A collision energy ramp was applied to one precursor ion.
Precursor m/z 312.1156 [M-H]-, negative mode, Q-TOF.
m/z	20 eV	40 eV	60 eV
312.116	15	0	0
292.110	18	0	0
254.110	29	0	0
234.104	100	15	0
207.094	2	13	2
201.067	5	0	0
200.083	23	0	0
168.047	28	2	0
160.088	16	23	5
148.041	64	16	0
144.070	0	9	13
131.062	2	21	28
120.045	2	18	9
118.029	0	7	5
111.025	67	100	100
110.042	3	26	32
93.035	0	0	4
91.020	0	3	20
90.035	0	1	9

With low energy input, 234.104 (C15H12N3-) is the prominent product ion; with high energy input, 111.025 (C6H4FO-) is.
1. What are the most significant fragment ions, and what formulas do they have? 292.110 C17H14N3O2-, 254.110 C15H13FN3-, 234.104 C15H12N3-, 200.083 C11H10N3O-, 168.047 C8H7FNO2-, 160.088 C9H10N3-, 148.041 C8H6NO2-, 144.070 C9H8N2-
2. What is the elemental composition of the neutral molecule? C17H16FN3O2
3. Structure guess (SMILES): Cc1ccc2[nH]c(CNC(=O)COc3ccccc3F)nc2c1
